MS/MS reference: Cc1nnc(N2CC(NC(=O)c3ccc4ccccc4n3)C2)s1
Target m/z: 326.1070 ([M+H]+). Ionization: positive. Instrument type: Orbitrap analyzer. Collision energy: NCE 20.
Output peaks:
[130.0651,0.09](C9H8N+) [154.0433,0.12](C6H8N3S+) [197.0493,0.13](C7H9N4OS+) [199.0867,0.04](C12H11N2O+) [211.0868,0.22](C13H11N2O+) [326.1070,1.00](C16H16N5OS+)
